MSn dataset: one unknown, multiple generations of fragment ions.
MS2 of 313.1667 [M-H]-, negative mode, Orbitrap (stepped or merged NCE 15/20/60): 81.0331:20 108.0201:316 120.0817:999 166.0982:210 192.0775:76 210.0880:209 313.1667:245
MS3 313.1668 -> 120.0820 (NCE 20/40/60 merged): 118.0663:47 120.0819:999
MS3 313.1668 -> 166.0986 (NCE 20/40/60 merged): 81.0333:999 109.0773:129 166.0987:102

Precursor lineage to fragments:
C17H21N4O2- -(C9H11N3O2)-> C8H10N-
C17H21N4O2- -(C9H9NO)-> C8H12N3O-
Based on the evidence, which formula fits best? C17H22N4O2. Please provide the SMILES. Cc1ccc(NC(=O)Nc2cnn(C3CCOCC3)c2)cc1C.
